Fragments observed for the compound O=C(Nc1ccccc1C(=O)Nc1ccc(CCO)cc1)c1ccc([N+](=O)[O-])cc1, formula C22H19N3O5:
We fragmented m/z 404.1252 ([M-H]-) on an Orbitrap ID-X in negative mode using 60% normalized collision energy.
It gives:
45.993/414
118.030/434
118.066/426
122.024/542
132.045/97
134.061/93
136.076/999
238.051/220
